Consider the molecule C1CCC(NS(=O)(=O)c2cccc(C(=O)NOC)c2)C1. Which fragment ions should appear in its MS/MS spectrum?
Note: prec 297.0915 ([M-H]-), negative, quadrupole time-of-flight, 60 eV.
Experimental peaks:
Intense (> 30 %): 148.044 [C5H10NO2S-] 63.964 [O2S-]. Moderate (5–30 %): 223.068 [C11H13NO2S-] 148.049 147.035 [C5H9NO2S-] 118.027 117.045. Faint (≤ 5 %): 183.092 147.039 118.032 [C4H8NOS-] 117.048 102.034 [C7H4N-].
CCS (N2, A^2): 173.0
